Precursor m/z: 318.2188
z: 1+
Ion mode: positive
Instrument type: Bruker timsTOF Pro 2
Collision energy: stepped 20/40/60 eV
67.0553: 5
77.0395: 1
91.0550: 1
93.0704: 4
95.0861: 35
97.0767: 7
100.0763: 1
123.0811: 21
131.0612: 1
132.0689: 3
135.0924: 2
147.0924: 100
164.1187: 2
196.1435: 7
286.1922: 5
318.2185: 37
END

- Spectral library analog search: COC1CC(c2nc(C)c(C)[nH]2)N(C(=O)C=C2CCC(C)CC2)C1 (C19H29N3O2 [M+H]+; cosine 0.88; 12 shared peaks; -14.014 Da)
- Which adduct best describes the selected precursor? [M+H]+
- Candidate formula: C18H27N3O2
- Label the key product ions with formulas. 196.1435 C10H18N3O+; 147.0924 C9H11N2+; 123.0811 C8H11O+; 97.0767 C5H9N2+; 95.0861 C7H11+
- Tentative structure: C1CCCC1=C(C)C(=O)N1CC(OC)CC1c1nc(C)c(C)[nH]1
